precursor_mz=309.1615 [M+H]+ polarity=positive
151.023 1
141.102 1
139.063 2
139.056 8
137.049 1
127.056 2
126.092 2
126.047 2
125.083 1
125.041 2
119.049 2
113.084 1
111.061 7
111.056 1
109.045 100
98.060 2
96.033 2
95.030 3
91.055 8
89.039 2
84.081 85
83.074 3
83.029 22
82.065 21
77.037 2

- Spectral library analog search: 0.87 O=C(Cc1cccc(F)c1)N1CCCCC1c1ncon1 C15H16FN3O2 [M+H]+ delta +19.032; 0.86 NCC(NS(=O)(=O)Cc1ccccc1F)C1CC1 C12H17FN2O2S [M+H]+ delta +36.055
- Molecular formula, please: C16H21FN2O3
- What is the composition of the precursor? C16H22FN2O3+
- For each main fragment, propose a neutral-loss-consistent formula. 139.056 C8H8FO+; 111.061 C7H8F+; 109.045 C7H6F+; 84.081 C5H10N+; 83.074 C5H9N+; 83.029 C5H4F+; 82.065 C5H8N+
- Assigned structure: CC(=O)N1CCC(NC(=O)COc2ccc(C)c(F)c2)CC1
- Instrument: Bruker timsTOF Pro 2
- Which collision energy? 60 eV
- Collision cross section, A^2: 174.3
